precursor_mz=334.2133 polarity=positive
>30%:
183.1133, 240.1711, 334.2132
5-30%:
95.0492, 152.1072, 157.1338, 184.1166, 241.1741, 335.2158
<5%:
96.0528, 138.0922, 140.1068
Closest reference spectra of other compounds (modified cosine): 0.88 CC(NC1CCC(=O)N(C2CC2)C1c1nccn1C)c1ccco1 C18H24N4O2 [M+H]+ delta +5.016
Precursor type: [M+H]+
Neutral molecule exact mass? 333.2052
What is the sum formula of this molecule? C18H27N3O3
What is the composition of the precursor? C18H28N3O3+
Top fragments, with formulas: 240.1711 C12H22N3O2+; 183.1133 C9H15N2O2+; 157.1338 C8H17N2O+; 152.1072 C9H14NO+; 95.0492 C6H7O+
Structural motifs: tertiary amine, urea, morpholine, pyrrolidine, furan
Translate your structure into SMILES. CC(c1ccco1)N(C(=O)NCC1CN2CCCC2CO1)C1CC1
Best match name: 1-cyclopropyl-1-[1-(furan-2-yl)ethyl]-3-({hexahydro-1H-pyrrolo[2,1-c][1,4]oxazin-3-yl}methyl)urea
Instrument: Bruker timsTOF Pro 2
Collision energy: 20 eV
Collision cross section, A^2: 181.2
